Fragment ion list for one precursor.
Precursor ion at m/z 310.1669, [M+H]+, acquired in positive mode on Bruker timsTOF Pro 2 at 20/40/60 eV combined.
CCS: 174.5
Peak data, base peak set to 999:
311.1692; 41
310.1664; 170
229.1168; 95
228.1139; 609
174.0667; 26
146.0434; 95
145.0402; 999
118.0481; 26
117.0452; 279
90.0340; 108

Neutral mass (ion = [M+H]+): 310.1669 - 1.0073 = 309.1596 Da.
Candidate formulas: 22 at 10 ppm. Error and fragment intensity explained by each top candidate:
C9H21ClFN9 +1.2 ppm, 72%
C14H20FN5O2 -1.6 ppm, 62%
C17H19N5O +2.1 ppm, 89%
C15H24N3O2P -3.2 ppm, 62%
The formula C17H19N5O best accounts for the observed fragments, at +2.1 ppm and RDBE 11.
Main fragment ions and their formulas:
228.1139 C13H14N3O+, loss of C4H6N2
145.0402 C8H5N2O+, loss of C9H15N3
117.0452 C7H5N2+, loss of C10H15N3O
90.0340 C6H4N+, loss of C11H16N4O
Parts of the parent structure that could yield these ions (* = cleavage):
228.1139 *C1CCCN(C(=O)c2cn3ccccc3n2)C1
145.0402 *C(=O)c1cn2ccccc2n1
117.0452 *c1cn2ccccc2n1
Structure: Cc1nccn1C1CCCN(C(=O)c2cn3ccccc3n2)C1 (C17H19N5O).
